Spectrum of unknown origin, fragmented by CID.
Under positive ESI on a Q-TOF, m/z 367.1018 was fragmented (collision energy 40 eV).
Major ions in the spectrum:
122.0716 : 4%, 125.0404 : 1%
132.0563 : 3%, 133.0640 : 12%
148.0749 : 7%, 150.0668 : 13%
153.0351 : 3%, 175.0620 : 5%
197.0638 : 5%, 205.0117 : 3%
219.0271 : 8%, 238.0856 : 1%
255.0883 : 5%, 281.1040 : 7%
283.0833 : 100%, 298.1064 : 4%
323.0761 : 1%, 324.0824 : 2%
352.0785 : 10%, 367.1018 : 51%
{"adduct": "[M+H]+", "precursor_ion": "C16H14F3N4O3+", "fragments": "352.0785 C15H11F3N4O3+, 298.1064 C15H14N4O3+, 283.0833 C14H11N4O3+, 219.0271 C9H6F3O3+, 175.0620 C8H7N4O+", "neutral_losses": "CH3 (a methyl radical) to 352.0785", "formula": "C16H13F3N4O3", "groups": "amide; methoxy; benzene ring; pyridine; trifluoromethyl", "smiles": "c1(OC)ccc(OC(F)(F)F)c(C(=O)Nc2ccc3nc(C)nn3c2)c1", "name": "5-methoxy-N-{2-methyl-[1,2,4]triazolo[1,5-a]pyridin-6-yl}-2-(trifluoromethoxy)benzamide"}
